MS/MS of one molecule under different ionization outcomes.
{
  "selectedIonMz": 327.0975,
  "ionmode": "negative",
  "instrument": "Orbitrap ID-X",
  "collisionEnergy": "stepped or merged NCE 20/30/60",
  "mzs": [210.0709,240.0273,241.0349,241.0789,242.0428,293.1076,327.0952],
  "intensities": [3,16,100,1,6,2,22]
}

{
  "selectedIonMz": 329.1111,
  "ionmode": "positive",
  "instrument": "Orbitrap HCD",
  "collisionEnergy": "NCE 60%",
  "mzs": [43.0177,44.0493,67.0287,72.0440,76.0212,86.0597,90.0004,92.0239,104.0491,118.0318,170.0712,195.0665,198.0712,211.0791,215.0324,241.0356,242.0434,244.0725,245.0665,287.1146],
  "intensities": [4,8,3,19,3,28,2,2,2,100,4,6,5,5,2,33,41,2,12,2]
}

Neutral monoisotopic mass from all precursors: 328.1048 from 327.0975 as [M-H]-, 328.1038 from 329.1111 as [M+H]+.
formula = C18H17FN2OS
name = N-[2-[[2-(4-fluorophenyl)-1H-indol-3-yl]sulfanyl]ethyl]acetamide
smiles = CC(=O)NCCSc1c(-c2ccc(F)cc2)[nH]c2ccccc12
